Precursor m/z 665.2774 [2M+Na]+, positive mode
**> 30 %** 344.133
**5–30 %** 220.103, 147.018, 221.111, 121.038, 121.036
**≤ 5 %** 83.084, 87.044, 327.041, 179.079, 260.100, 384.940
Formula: C14H19N5O4. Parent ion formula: C28H38N10NaO8+. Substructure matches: urea. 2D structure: c1(C(NC(=O)Nc2cc(C)on2)C2CCOCC2)nc(C)no1. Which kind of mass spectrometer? Bruker timsTOF Pro 2. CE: 60 eV. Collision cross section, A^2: 261.0.
